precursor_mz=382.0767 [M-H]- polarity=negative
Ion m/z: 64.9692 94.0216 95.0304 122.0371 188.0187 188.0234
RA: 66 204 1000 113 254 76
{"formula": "C17H18FNO6S", "fragments": "188.0187 C7H7FNO2S-; 122.0371 C7H6O2-; 95.0304 C6H4F-; 94.0216 C6H3F-; 64.9692 HO2S-", "smiles": "COc1ccc(CN(C)S(=O)(=O)c2ccc(F)c(C(=O)O)c2)cc1OC", "name": "5-{[(3,4-dimethoxyphenyl)methyl](methyl)sulfamoyl}-2-fluorobenzoic acid", "instrument": "Bruker timsTOF Pro 2", "collision_energy": "60 eV", "ccs": "193.1"}
